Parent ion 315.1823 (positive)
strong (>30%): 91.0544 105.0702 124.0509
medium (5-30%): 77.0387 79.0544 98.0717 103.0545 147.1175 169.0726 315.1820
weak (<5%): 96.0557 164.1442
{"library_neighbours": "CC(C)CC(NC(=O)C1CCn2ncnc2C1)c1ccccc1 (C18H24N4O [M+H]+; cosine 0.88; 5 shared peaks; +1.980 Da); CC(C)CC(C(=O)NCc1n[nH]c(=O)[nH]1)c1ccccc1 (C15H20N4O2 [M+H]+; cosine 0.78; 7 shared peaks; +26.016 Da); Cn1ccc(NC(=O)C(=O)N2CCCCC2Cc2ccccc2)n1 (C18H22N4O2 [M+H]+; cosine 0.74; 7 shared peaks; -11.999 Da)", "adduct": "[M+H]+", "formula": "C17H22N4O2", "precursor_ion": "C17H23N4O2+", "rdbe": "9", "smiles": "CC(NC(=O)C(=O)Nc1ccn(C)n1)C(C)(C)c1ccccc1", "instrument": "Bruker timsTOF Pro 2", "collision_energy": "stepped 20/40/60 eV", "ccs": "182.1"}
